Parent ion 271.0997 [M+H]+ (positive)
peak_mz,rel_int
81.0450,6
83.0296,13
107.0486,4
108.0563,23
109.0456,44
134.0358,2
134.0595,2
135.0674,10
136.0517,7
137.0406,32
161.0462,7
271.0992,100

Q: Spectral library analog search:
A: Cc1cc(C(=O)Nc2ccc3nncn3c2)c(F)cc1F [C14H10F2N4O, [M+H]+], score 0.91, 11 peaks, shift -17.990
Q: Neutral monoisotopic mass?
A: 270.0917
Q: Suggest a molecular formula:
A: C14H11FN4O
Q: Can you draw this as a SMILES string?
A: Cc1cc(F)ccc1C(=O)Nc1ccc2nncn2c1
Q: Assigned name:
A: 4-fluoro-2-methyl-N-{[1,2,4]triazolo[4,3-a]pyridin-6-yl}benzamide
Q: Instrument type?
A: Bruker timsTOF Pro 2
Q: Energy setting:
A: stepped 20/40/60 eV
Q: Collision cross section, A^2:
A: 165.1
